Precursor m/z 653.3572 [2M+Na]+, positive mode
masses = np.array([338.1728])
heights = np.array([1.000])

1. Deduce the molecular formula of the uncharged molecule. C19H25NO3
2. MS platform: Bruker timsTOF Pro 2
3. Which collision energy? 20/40/60 eV combined
4. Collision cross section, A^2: 256.2
